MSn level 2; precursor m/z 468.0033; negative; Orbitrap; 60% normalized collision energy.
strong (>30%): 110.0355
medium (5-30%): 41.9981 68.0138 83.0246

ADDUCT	[M+HCOO]-
NEUTRAL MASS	423.0057
FORMULA	C17H12Cl3N5O2
DIAGNOSTIC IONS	41.9981 = cyanate
CLASS	Benzophenones
GROUPS	amide, ketone, benzene ring, aryl chloride
SMILES	NC(=O)c1nnn(Cc2cc(Cl)c(C(=O)c3ccc(Cl)cc3)c(Cl)c2)c1N
NAME	Carboxyamidotriazole
